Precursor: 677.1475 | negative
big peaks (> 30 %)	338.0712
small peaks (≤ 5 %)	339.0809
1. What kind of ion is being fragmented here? [2M-H]-
2. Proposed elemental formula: C15H17NO6S
3. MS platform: Bruker timsTOF Pro 2
4. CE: 40 eV
5. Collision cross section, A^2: 242.0
